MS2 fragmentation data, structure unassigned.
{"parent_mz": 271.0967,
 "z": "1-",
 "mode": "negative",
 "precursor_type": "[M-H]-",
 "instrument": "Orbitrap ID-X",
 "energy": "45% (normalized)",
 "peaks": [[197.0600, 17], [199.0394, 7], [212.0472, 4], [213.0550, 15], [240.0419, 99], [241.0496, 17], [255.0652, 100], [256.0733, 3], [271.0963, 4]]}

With [M-H]- as the ion type, we get M = 271.0967 + 1.0073 = 272.1040.
Only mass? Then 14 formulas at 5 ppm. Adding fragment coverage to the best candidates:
C8H20N2O6S -0.8 ppm, 44%
C14H18F2OS -2.4 ppm, 94%
C16H16O4 -3.2 ppm, 100%
C7H18FN4O4P -3.7 ppm, 100%
C8H18ClFN4O3 -4.3 ppm, 98%
Tied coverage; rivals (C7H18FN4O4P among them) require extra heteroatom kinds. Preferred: C16H16O4, -3.2 ppm, RDBE 9.
Fragments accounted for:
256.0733 C15H12O4-, loss of a methyl radical (CH3)
255.0652 C15H11O4-, loss of CH4
241.0496 C14H9O4-, loss of C2H6
240.0419 C14H8O4-, loss of C2H7
213.0550 C13H9O3-, loss of C3H6O
212.0472 C13H8O3-, loss of C3H7O
197.0600 C13H9O2-, loss of C3H6O2 (methyl acetate or propionic acid)
Structural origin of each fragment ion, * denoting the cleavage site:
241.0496 *Oc1cc(C=Cc2ccc(O)c(O)c2)cc(O*)c1
240.0419 *Oc1cc(C=Cc2ccc(O)c(O)c2)cc(O*)c1
Has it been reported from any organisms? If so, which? Sphaerophysa salsula
Best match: 3'-Hydroxypterostilbene (C16H16O4), SMILES c1(C=Cc2ccc(O)c(O)c2)cc(OC)cc(OC)c1
